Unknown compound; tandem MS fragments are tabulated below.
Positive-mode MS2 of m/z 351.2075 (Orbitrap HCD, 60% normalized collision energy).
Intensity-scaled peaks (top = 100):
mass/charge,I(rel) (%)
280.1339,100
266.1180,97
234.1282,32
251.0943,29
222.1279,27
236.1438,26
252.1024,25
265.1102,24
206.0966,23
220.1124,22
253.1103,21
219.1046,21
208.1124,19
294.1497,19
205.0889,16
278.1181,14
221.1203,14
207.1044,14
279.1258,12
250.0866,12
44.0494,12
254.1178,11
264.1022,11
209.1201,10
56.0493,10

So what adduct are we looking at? [M+H]+
Monoisotopic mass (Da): 350.1994
What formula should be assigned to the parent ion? C22H27N2O2+
What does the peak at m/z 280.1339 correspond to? C18H18NO2+
Which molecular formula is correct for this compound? C22H26N2O2
Calc. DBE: 11
Putative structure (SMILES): C1CN2CCCC3(CC)C=C(C(=O)OCC)n4c(c1c1ccccc14)C23
Chemical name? vinpocetine
